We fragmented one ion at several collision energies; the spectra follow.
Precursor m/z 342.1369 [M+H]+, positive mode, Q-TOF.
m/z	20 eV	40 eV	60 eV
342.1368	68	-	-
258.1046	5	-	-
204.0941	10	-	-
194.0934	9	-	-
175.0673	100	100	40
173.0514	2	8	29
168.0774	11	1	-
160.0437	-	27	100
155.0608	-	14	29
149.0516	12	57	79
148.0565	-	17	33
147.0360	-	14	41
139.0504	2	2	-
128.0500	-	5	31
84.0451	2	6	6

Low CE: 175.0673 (C10H8FN2+) most intense. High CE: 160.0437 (C9H5FN2+) most intense.
- Formula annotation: C17H16FN5O2
- Annotated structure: Cc1noc(C2CC(=O)N(C3CN(c4cccc(F)c4C#N)C3)C2)n1
